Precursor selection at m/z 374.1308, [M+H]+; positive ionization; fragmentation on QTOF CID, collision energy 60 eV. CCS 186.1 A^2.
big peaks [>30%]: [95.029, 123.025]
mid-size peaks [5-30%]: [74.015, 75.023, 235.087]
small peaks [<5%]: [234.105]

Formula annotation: C22H16FN3O2. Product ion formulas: 123.025 C7H4FO+, 95.029 C6H4F+, 75.023 C6H3+. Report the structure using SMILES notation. Cc1ccc(NC(=O)c2cccc(F)c2)c(-c2nc3ccccc3nc2O)c1.
